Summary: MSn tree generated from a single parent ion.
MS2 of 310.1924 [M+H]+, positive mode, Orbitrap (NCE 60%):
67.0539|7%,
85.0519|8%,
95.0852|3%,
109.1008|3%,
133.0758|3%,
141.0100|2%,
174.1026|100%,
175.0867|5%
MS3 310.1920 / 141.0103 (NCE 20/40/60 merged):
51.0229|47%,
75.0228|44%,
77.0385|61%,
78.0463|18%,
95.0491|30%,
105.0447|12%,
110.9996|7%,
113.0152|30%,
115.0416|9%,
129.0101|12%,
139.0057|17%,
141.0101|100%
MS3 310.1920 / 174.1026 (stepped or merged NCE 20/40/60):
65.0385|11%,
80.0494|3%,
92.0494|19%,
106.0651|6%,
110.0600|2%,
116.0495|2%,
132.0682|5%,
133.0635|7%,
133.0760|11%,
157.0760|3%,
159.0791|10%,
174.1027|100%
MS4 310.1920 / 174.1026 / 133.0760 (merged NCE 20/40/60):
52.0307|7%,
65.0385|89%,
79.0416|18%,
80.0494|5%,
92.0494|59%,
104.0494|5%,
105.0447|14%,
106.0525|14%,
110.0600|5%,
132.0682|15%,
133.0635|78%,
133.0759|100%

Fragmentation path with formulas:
C19H24N3O+, minus C9H12O gives C10H12N3+, minus C2H3N gives C8H9N2+
Formula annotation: C19H23N3O
Assign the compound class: Benzodiazines
Assigned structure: Cc1nc2ccc(NC(=O)CC3CC4CCC3C4)cc2nc1C
